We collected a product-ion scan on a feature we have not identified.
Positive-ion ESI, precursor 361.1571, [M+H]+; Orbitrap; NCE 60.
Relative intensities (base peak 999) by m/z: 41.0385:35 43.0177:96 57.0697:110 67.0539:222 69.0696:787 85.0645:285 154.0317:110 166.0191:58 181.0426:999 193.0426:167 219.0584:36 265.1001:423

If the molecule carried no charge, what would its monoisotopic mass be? 360.1508
Calculated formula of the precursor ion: C19H25N2O3S+
Which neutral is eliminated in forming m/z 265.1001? C6H8O
Informative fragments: 57.0697 = butyl cation
What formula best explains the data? C19H24N2O3S
Identify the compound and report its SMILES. COc1ccc2sc(N(CC3CCCO3)C(=O)C3CCCC3)nc2c1
